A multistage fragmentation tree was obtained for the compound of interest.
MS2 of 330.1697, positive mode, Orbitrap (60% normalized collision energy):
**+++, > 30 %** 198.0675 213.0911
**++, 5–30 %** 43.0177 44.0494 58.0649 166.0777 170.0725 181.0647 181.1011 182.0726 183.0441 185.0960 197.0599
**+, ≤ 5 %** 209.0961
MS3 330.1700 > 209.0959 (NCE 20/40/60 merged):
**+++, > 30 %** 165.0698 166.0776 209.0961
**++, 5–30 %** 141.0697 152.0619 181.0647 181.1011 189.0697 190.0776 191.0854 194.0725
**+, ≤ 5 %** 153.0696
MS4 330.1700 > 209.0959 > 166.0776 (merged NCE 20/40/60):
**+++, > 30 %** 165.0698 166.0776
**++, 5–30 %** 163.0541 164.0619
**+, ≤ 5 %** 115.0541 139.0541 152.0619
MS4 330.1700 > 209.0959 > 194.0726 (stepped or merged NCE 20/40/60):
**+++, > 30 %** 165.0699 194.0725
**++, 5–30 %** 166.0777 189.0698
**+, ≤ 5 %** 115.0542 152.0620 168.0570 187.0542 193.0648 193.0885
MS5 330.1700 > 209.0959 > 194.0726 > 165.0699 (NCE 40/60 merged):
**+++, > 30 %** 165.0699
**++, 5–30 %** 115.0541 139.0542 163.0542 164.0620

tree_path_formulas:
C19H24NO4+ -(C4H11NO3)-> C15H13O+ -(C2H3O)-> C13H10+
C19H24NO4+ -(C4H11NO3)-> C15H13O+ -(CH3)-> C14H10O+ -(CHO)-> C13H9+
ADDUCT	[M+H]+
FORMULA	C19H23NO4
NP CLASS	Alkaloids; Tyrosine alkaloids; Amarylidaceae alkaloids
SMILES	c12ccc(OC)c3c1C1(C=CC(OC(C)=O)CC1O3)CCN(C)C2
NAME	O-Acetylgalanthamine
MAIN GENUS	Narcissus
